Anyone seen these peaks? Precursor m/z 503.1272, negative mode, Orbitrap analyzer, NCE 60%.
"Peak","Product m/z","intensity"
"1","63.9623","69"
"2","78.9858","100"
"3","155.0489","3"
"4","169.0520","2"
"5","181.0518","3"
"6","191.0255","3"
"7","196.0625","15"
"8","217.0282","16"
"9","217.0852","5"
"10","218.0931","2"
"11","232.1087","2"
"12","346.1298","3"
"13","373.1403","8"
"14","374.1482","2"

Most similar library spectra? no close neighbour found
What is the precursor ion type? [M-H]-
Computed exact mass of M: 504.1347
Molecular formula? C22H25ClN6O4S
Proposed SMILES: COc1cc(N2CCOCC2)ccc1Nc1ncc(Cl)c(Nc2ccccc2NS(C)(=O)=O)n1
